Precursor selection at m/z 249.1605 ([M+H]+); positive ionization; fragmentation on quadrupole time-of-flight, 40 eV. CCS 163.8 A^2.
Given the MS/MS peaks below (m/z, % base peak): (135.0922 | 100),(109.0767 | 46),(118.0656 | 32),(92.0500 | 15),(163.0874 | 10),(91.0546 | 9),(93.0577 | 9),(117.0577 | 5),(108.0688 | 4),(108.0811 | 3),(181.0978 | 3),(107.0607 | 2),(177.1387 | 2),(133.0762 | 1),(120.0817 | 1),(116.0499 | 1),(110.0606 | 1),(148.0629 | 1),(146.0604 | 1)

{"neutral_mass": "248.1525", "precursor_ion": "C14H21N2O2+", "fragments": "163.0874 C9H11N2O+, 135.0922 C8H11N2+, 118.0656 C8H8N+, 109.0767 C6H9N2+, 92.0500 C6H6N+", "formula": "C14H20N2O2", "rdbe": "6", "groups": "amide, alcohol, aniline nitrogen, benzene ring", "smiles": "CC(O)C(=O)Nc1cccc(NC2CCCC2)c1"}
